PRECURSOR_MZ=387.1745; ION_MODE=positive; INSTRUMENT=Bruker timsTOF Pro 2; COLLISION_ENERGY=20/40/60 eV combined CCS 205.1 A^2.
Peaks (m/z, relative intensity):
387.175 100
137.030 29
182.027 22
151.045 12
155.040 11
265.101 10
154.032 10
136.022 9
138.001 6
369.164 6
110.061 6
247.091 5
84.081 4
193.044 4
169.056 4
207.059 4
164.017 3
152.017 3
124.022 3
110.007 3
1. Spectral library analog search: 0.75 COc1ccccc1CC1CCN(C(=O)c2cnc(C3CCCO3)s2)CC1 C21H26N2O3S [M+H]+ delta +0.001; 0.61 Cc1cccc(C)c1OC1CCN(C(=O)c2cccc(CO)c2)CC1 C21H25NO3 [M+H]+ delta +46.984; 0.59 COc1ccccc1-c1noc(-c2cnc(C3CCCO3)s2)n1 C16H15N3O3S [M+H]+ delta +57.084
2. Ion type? [M+H]+
3. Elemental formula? C21H26N2O3S
4. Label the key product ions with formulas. 182.027 C8H8NO2S+, 151.045 C8H9NS+, 137.030 C7H7NS+
5. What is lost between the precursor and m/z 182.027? C13H19NO
6. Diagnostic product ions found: 84.081 = tetrahydropyridinium (piperidine type)
7. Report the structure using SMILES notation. Cc1ccc(C)c(OC2CCN(C(=O)c3cnc(C4CCCO4)s3)CC2)c1
8. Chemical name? 4-(2,5-dimethylphenoxy)-1-[2-(oxolan-2-yl)-1,3-thiazole-5-carbonyl]piperidine
